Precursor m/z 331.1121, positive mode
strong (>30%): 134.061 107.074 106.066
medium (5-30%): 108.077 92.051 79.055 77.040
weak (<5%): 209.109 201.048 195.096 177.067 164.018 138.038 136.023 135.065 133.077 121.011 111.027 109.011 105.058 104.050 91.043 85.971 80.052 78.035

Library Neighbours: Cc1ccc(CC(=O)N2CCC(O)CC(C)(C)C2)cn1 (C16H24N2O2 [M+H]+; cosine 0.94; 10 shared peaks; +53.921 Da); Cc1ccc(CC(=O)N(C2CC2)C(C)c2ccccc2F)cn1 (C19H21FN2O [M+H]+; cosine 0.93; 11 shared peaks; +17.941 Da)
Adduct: [M+H]+
Formula: C17H18N2O3S
Fragments: 136.023 C7H6NS+, 134.061 C8H8NO+, 107.074 C7H9N+, 106.066 C7H8N+, 92.051 C6H6N+, 77.040 C6H5+
Smiles: COC(=O)c1c(C2CC2)csc1NC(=O)Cc1ccc(C)nc1
Name: methyl 4-cyclopropyl-2-[2-(6-methylpyridin-3-yl)acetamido]thiophene-3-carboxylate
Instrument: Bruker timsTOF Pro 2
Collision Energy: 60 eV
Ccs: 187.9
